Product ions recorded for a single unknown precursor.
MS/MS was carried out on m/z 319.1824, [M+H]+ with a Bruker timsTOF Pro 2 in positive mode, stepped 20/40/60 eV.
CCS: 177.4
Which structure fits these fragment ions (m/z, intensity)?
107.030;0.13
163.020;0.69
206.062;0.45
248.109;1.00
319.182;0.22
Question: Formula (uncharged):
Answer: C18H23FN2O2
Question: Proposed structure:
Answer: CCCN(CCN1CCCC1)C(=O)c1cc2cccc(F)c2o1
Question: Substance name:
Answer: 7-fluoro-N-propyl-N-[2-(pyrrolidin-1-yl)ethyl]-1-benzofuran-2-carboxamide
